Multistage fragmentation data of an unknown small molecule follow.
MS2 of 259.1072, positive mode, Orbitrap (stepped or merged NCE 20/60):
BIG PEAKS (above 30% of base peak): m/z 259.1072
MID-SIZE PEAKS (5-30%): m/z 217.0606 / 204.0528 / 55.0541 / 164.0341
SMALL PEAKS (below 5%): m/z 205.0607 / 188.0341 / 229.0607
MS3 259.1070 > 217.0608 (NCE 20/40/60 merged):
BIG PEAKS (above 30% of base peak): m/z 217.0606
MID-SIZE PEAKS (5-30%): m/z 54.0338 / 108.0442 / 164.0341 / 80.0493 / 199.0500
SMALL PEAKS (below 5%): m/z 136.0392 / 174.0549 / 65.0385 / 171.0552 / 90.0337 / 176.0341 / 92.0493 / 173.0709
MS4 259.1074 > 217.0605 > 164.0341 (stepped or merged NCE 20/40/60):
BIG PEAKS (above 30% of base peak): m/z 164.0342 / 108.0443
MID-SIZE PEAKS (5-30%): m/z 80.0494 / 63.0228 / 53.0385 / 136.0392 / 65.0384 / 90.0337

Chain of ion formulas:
C14H15N2O3+ -(C3H6)-> C11H9N2O3+ -(C3H3N)-> C8H6NO3+
Name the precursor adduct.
[M+H]+
What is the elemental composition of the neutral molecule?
C14H14N2O3
Connectivity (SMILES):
O=C(O)c1ccc2c(=O)n3c(nc2c1)CCCCC3
